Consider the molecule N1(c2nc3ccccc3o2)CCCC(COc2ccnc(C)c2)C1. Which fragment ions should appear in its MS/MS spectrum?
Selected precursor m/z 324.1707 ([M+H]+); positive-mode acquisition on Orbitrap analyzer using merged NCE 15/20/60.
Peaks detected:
81.0697	4	C6H9+
120.0443	3	C7H6NO+
135.0552	2	C7H7N2O+
147.0551	7	C8H7N2O+
161.0708	60	C9H9N2O+
173.0710	2	C10H9N2O+
187.0865	5	C11H11N2O+
215.1179	100	C13H15N2O+
324.1701	6	C19H22N3O2+
